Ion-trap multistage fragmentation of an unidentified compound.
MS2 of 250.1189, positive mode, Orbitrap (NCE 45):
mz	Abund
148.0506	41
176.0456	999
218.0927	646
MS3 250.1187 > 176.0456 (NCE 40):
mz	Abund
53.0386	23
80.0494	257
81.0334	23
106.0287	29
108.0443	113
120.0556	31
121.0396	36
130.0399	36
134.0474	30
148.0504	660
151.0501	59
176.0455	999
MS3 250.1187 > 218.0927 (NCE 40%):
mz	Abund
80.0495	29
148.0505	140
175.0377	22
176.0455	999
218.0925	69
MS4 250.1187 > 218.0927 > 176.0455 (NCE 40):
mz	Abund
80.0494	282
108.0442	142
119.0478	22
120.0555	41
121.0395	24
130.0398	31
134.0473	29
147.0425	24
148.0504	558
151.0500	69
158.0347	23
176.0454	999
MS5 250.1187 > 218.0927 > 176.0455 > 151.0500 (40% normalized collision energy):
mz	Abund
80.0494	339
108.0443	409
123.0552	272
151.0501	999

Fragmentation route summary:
C12H16N3O3+ -(C4H10O)-> C8H6N3O2+
C12H16N3O3+ -(CH4O)-> C11H12N3O2+ -(C3H6)-> C8H6N3O2+
Adduct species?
[M+H]+
What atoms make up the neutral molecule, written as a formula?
C12H15N3O3
Which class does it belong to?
Organoheterocyclic compounds > Benzimidazoles > 2-benzimidazolylcarbamic acid esters
Candidate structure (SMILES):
CCCOc1ccc2nc(NC(=O)OC)[nH]c2c1
Compound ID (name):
Oxibendazole
